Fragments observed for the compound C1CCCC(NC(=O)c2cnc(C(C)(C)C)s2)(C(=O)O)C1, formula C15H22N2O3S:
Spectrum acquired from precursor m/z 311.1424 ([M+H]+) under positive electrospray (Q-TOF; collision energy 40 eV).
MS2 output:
strong (>30%): 142.069 185.075 265.138
medium (5-30%): 86.006 127.046 129.012 149.084 170.051 182.064 311.143
weak (<5%): 168.048
Collision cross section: 180.7
